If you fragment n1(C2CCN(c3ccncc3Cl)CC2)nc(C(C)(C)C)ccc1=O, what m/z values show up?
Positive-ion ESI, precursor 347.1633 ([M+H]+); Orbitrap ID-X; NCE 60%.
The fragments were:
major [over 30%]: 141.0213, 153.1021, 195.0683
moderate [5 to 30%]: 55.0542, 57.0698, 67.0541, 95.0854, 163.1229, 191.1178, 219.1493
minor [up to 5%]: 65.0385, 69.0446, 107.0603, 139.0055, 159.0915, 167.0369, 347.1631
